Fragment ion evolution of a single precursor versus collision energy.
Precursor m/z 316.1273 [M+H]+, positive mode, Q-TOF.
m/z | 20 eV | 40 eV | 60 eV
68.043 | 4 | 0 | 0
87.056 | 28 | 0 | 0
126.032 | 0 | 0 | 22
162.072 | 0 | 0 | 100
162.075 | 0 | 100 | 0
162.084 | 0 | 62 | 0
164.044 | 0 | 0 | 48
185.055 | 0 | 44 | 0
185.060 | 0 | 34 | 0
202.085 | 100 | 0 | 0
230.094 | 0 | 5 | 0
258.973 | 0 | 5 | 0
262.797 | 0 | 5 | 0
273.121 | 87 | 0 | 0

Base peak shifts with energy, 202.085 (C10H11F3N+) first, then 162.072 (C10H9FN+) at the top of the ramp.
What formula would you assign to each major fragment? 273.121 C13H16F3N2O+; 202.085 C10H11F3N+; 185.055 C10H8F3+; 162.072 C10H9FN+; 87.056 C3H7N2O+. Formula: C14H16F3N3O2. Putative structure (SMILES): CC(NC(N)=O)C(=O)NC1CC1c1ccccc1C(F)(F)F.
